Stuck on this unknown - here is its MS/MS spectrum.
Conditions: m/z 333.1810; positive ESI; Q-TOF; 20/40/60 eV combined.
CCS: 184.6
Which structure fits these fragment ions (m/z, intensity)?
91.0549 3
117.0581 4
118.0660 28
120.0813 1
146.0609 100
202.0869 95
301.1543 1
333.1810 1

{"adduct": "[M+H]+", "formula": "C18H24N2O4", "smiles": "CCC(=O)N1CCc2cc(C(=O)NC(C)(C)CC(=O)OC)ccc21"}
